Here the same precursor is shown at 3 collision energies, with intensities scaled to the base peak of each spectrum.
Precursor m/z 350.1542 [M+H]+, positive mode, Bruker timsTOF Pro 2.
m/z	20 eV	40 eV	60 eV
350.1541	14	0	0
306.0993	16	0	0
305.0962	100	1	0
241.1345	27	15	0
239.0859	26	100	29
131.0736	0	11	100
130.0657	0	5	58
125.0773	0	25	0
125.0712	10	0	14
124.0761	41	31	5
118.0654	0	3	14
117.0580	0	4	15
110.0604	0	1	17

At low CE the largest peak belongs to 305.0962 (C15H17N2O3S+); by high CE, 131.0736 (C9H9N+) is largest.
FRAGMENTS: 305.0962 C15H17N2O3S+, 241.1345 C15H17N2O+, 239.0859 C11H15N2O2S+, 131.0736 C9H9N+, 130.0657 C9H8N+, 125.0712 C6H9N2O+, 124.0761 C7H10NO+, 118.0654 C8H8N+
FORMULA: C17H23N3O3S
SMILES: n1cc(C(C)C)oc1CN1CCc2ccc(S(=O)(=O)NCC)cc21
